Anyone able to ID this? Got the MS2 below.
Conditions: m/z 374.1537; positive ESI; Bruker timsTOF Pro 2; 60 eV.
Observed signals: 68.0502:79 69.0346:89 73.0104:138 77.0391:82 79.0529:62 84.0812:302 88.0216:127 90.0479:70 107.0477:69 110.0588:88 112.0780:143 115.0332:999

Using [M+H]+, the arithmetic 374.1537 - 1.0073 gives 373.1464 Da for M.
formula_candidates=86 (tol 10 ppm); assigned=C19H23N3O3S; error=+1.1 ppm; rdbe=10
How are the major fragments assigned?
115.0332 C4H7N2S+, loss of C15H17NO3
112.0780 C6H10NO+, loss of C13H14N2O2S
84.0812 C5H10N+, loss of C14H14N2O3S; tetrahydropyridinium (piperidine type)
77.0391 C6H5+, loss of C13H19N3O3S; phenyl
69.0346 C4H5O+, loss of C15H19N3O2S
Taken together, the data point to Cc1cnc(NC(=O)C2CCN(C(=O)CCOc3ccccc3)CC2)s1 (C19H23N3O3S).
